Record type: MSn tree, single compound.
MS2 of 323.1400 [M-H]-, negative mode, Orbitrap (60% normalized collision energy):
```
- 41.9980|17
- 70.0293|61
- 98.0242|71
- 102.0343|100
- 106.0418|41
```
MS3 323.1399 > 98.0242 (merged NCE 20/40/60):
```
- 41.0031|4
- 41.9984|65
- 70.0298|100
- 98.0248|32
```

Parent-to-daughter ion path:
C19H19N2O3- -(C15H15NO)-> C4H4NO2-
What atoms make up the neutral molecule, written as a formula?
C19H20N2O3
Proposed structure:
c1cc(OC)ccc1CC(C)(O)CNC(=O)c1cccc(C#N)c1
